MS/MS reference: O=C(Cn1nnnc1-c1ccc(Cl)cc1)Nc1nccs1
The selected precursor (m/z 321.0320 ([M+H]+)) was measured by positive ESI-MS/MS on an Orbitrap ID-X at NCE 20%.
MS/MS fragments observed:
DOMINANT, 30-100%: 126.9957 [C4H3N2OS+],165.0212,220.9933,265.0306,293.0258. INTERMEDIATE, 5-30%: 128.0274,153.0211,156.0223.
